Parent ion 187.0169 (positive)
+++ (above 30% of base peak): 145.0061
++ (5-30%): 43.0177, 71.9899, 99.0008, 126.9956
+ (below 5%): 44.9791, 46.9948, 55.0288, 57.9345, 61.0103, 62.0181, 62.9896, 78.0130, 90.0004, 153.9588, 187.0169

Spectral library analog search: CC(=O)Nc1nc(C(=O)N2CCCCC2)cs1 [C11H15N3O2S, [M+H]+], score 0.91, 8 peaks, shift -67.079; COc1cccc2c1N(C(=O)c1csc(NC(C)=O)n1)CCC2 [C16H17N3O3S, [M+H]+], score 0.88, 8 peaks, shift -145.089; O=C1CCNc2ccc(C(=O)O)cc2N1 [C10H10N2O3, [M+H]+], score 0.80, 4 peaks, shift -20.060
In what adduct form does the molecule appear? [M+H]+
Formula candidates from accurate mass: C4H8F2N2S2 (-0.4 ppm), C5H8ClFO4 (+0.6 ppm), C4H8FO5P (+1.5 ppm), C6H6N2O3S (-1.6 ppm), C9H2F4 (+1.9 ppm)
Anyone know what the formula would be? C6H6N2O3S
What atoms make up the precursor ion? C6H7N2O3S+
Proposed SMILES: C(C)(=O)Nc1nc(C(=O)O)cs1
Instrument: Orbitrap ID-X
CE: 45% (normalized)
